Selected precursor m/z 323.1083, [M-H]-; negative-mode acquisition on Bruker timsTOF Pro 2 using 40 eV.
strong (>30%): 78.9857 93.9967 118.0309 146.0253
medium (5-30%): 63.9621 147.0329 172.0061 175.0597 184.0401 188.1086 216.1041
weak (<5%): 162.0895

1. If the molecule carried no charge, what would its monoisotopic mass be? 324.1144
2. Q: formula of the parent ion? C15H19N2O4S-
3. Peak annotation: 146.0253 C8H4NO2-, 118.0309 C7H4NO-, 93.9967 CH4NO2S-, 78.9857 CH3O2S-, 63.9621 O2S-
4. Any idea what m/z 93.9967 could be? CH4NO2S-
5. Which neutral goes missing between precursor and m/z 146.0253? C7H15NO2S
6. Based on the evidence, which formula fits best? C15H20N2O4S
7. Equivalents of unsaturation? 7
8. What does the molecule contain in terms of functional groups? amide, sulfonamide, furan, alkyne
9. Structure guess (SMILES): C#CCN(C(=O)c1ccc(CNS(C)(=O)=O)o1)C1CCCC1
